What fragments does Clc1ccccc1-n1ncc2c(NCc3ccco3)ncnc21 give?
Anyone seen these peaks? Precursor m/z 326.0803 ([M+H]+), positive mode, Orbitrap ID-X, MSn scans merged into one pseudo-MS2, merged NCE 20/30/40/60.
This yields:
strong (>30%): 81.033 [C5H5O+] 258.054 [C12H9ClN5+] 326.080 [C16H13ClN5O+]
medium (5-30%): 53.038 [C4H5+] 175.006 194.059 [C11H6N4+] 222.077 [C12H8N5+] 246.054 [C11H9ClN5+]
weak (<5%): 150.010 220.027 231.043 [C11H8ClN4+]
